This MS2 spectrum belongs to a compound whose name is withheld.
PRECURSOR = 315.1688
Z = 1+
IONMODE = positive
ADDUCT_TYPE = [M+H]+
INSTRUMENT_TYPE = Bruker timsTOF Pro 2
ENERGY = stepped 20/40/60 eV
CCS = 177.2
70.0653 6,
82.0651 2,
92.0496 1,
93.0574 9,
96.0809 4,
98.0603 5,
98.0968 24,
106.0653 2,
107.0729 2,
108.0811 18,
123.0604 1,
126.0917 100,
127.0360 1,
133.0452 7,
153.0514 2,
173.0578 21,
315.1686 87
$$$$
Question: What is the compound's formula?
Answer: C16H21F3N2O
Question: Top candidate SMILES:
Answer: Cc1cc(C(F)(F)F)ccc1CNC(=O)C1CCN(C)CC1
